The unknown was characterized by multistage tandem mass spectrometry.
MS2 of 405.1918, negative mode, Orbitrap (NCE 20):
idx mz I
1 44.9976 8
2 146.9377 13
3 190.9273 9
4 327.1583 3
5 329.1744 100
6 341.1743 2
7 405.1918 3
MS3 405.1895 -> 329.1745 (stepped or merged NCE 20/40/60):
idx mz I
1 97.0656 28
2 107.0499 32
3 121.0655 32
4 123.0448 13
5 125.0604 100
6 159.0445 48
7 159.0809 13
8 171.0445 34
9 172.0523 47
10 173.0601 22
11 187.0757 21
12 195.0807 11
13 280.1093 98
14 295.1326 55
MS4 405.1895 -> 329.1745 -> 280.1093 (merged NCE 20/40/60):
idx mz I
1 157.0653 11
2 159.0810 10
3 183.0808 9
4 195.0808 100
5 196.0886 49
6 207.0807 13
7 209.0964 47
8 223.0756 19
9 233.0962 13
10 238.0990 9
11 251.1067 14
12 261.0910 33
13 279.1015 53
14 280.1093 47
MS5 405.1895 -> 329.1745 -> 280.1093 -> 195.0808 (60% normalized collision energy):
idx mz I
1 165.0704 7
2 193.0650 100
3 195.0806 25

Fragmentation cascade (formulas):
C22H29O7- -(C2H4O3)-> C20H25O4- -(C2H9O)-> C18H16O3- -(C4H5O2)-> C14H11O-
Q: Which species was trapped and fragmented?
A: [M+HCOO]-
Q: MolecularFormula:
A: C21H28O5
Q: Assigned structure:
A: CC12C=CC(=O)C=C1CCC1C2C(O)CC2(C)C1CCC2(O)C(=O)CO
Q: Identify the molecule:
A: prednisolone
